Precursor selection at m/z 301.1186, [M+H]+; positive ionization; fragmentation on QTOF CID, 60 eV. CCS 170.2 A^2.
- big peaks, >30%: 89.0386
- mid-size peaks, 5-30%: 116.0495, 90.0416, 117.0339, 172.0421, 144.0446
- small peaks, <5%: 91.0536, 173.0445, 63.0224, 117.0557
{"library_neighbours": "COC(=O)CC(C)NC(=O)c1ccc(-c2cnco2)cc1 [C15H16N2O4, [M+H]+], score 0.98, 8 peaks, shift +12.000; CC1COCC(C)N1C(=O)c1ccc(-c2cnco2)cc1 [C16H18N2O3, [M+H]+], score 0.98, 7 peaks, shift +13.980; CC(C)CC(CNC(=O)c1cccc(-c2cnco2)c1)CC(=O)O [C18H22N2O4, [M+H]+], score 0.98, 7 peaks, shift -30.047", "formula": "C16H16N2O4", "fragments": "144.0446 C9H6NO+; 116.0495 C8H6N+; 89.0386 C7H5+", "rdbe": "10", "groups": "carboxylic acid, amide, benzene ring", "name": "2-cyclopropyl-2-{[4-(1,3-oxazol-5-yl)phenyl]formamido}propanoic acid", "smiles": "CC(NC(=O)c1ccc(-c2cnco2)cc1)(C(=O)O)C1CC1"}
